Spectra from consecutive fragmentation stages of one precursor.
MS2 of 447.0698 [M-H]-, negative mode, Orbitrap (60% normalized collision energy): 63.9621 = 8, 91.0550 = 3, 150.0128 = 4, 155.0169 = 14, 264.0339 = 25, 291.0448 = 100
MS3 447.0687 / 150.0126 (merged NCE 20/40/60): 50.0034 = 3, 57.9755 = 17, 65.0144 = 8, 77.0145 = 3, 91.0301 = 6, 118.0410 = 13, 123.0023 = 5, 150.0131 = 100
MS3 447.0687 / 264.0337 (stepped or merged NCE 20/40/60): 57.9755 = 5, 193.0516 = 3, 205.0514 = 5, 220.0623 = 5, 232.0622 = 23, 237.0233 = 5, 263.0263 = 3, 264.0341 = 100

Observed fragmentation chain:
C21H15N6O2S2-, minus C15H11N3O2S gives C6H4N3S-
Q: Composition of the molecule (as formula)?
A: C21H16N6O2S2
Q: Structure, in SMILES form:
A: Cc1ccc(S(=O)(=O)Nc2nc3ccccc3nc2Nc2ccc3nsnc3c2)cc1
